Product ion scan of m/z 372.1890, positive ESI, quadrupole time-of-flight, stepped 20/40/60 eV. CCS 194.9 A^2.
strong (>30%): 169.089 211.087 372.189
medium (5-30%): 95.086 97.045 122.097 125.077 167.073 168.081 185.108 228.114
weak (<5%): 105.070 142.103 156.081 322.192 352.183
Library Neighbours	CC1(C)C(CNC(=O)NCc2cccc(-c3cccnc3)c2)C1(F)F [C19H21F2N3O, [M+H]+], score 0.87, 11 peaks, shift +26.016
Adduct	[M+H]+
Candidate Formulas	C21H23F2N3O (+2.2 ppm), C20H28ClF2NO (-2.8 ppm), C18H27F2N3OS (-6.9 ppm), C16H26FN5O2S (+7.0 ppm); 57 CHNOPSFCl formulas within 10 ppm
Formula	C21H23F2N3O
Groups	urea, benzene ring, pyridine
Smiles	O=C(NCc1cccc(-c2cccnc2)c1)NC1CCC2(CC1)CC2(F)F
Name	3-{1,1-difluorospiro[2.5]octan-6-yl}-1-{[3-(pyridin-3-yl)phenyl]methyl}urea
